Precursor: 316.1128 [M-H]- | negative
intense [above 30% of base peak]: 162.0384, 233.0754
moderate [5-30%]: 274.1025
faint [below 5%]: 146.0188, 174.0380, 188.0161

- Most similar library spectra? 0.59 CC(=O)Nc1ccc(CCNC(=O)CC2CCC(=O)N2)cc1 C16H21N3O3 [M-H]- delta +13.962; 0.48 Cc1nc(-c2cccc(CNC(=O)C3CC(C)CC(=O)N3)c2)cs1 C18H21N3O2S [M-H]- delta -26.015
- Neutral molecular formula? C16H19N3O2S
- Can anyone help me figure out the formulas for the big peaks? 274.1025 C14H16N3OS-; 233.0754 C12H13N2OS-; 174.0380 C10H8NS-; 162.0384 C9H8NS-
- Resolved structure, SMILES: CC(=O)N(C)CC(=O)NCc1cccc(-c2csc(C)n2)c1
- Which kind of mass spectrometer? Bruker timsTOF Pro 2
- Which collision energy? 40 eV
- CCS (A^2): 180.5
